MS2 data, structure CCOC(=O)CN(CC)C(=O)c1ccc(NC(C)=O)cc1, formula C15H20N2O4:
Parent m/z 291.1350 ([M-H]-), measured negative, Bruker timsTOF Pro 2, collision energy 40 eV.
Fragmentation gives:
strong (>30%): 133.0535 175.0882 189.0667
medium (5-30%): 118.0292 146.0477 147.0561 161.0476 162.0578 217.0983
weak (<5%): 92.0499 157.0397 201.0314 203.0836 216.0553
